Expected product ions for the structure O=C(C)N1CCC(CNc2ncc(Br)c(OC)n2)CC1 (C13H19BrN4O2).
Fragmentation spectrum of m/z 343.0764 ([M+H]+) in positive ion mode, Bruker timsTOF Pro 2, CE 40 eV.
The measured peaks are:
0-5% at m/z 186.950 [C5H4BrN2O+]; 301.066 [C11H18BrN4O+]; 343.077 [C13H20BrN4O2+].
5-30% at m/z 203.977 [C5H7BrN3O+]; 215.977 [C6H7BrN3O+]; 284.040 [C11H15BrN3O+].
30-100% at m/z 98.097 [C6H12N+].
CCS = 169.2
